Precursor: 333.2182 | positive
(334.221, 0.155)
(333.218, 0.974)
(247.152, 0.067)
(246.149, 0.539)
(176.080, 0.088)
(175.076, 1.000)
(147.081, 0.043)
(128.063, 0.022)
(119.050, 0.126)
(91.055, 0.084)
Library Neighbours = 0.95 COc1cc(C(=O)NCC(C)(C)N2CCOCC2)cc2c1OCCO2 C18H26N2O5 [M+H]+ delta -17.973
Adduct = [M+H]+
Candidate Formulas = C18H33ClO3 (-2.7 ppm), C19H28N2O3 (+2.8 ppm), C14H29ClN6O (+5.4 ppm), C24H28O (-9.3 ppm); 18 CHNOPSFCl formulas within 10 ppm
Formula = C19H28N2O3
Fragments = 246.149 C15H20NO2+; 175.076 C11H11O2+; 147.081 C10H11O+; 119.050 C8H7O+; 91.055 C7H7+
Diagnostic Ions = 91.055 = benzyl/tropylium
Smiles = C(C(C)CNC(=O)c1cccc(C2CCOC2)c1)N1CCOCC1
Instrument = Bruker timsTOF Pro 2
Collision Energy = 20/40/60 eV combined
Ccs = 184.0
